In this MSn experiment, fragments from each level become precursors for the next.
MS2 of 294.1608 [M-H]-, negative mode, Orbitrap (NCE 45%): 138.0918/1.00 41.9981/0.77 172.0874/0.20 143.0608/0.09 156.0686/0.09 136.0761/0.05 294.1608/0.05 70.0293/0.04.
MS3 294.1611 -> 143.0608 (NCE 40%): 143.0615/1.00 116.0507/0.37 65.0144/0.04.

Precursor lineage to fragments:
C18H20N3O- -(C9H13NO)-> C9H7N2-
Deduce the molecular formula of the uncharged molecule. C18H21N3O. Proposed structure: O=C(NCc1ccc(-c2cnc[nH]2)cc1)C1CC12CCCC2.
